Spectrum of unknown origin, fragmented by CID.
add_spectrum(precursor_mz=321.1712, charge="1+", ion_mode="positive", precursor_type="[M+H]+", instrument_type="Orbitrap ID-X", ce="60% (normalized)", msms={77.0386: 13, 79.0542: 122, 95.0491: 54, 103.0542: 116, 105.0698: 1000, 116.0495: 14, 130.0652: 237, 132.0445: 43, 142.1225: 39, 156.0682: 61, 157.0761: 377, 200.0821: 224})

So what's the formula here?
C19H20N4O
Compute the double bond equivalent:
12
2D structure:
c1cccc(CNC(=O)NC(C)c2ccccc2)c1-n1ccnc1
